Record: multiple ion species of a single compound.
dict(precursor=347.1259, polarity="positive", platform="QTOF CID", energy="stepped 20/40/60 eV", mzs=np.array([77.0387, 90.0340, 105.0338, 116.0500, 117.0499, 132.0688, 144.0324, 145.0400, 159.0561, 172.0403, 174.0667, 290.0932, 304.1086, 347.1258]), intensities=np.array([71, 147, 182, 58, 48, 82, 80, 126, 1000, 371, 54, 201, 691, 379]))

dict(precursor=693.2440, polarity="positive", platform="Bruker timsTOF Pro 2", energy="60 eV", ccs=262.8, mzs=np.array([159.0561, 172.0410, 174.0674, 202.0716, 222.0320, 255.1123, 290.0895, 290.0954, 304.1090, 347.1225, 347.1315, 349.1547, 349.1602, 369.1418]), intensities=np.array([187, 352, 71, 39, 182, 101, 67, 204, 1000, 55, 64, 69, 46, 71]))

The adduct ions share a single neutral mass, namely 346.1186 from 347.1259 as [M+H]+; 346.1184 from 693.2440 as [2M+H]+.
1. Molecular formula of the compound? C18H14N6O2
2. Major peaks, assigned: from the [2M+H]+ precursor, 202.0716 C9H8N5O+; 172.0410 C10H6NO2+; 159.0561 C9H7N2O+
3. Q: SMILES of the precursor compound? Cn1nnnc1-c1cccc(NC(=O)c2cc(-c3ccccc3)on2)c1
4. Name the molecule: N-[3-(1-methyl-1H-1,2,3,4-tetrazol-5-yl)phenyl]-5-phenyl-1,2-oxazole-3-carboxamide
